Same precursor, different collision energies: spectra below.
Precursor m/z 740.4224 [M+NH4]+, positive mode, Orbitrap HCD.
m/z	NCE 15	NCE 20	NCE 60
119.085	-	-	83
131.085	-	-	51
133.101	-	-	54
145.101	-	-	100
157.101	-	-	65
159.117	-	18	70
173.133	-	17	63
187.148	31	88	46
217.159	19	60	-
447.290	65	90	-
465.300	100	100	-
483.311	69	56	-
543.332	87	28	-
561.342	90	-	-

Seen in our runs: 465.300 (C30H41O4+) tops the low-energy scan, 145.101 (C11H13+) tops the high-energy scan.
1. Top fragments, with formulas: 561.342 C32H49O8+, 543.332 C32H47O7+, 483.311 C30H43O5+, 465.300 C30H41O4+, 447.290 C30H39O3+, 217.159 C15H21O+, 187.148 C14H19+, 173.133 C13H17+
2. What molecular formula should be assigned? C38H58O13
3. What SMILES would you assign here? CC(=O)OC1C(O)CC2(C)C(CCC3(C)C2CC=C2C4C5(CCC(COC6OC(CO)C(O)C(O)C6O)(OC5=O)C4(C)O)C(O)CC23C)C1(C)C
